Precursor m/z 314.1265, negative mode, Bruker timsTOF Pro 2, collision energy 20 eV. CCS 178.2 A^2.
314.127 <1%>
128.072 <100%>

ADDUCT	[M-H]-
NEUTRAL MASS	315.1331
CANDIDATE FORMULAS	C15H17N5O3 (+2.0 ppm), C13H19F2N5S (+2.7 ppm), C12H23F2NO4S (+7.0 ppm); 36 CHNOPSFCl formulas within 10 ppm
FORMULA	C15H17N5O3
FRAGMENTS	128.072 C6H10NO2-
SMILES	O=C(O)C1CCCN(C(=O)Nc2cnn(-c3ccncc3)c2)C1
